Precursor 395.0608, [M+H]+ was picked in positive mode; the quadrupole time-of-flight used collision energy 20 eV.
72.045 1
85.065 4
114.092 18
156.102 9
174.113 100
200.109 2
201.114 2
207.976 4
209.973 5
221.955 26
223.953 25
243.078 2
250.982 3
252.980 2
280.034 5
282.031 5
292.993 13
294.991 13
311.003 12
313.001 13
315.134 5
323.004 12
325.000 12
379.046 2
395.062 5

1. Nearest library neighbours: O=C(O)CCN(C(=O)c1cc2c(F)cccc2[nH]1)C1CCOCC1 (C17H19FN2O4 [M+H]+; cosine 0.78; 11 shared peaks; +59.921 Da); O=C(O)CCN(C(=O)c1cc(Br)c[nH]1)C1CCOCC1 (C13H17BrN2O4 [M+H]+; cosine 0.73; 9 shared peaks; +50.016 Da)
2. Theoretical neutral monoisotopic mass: 394.0528
3. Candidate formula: C17H19BrN2O4
4. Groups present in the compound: carboxylic acid, amide, benzene ring, indole, aryl bromide
5. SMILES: c12ccccc1[nH]c(C(=O)N(CCC(=O)O)C1CCOCC1)c2Br
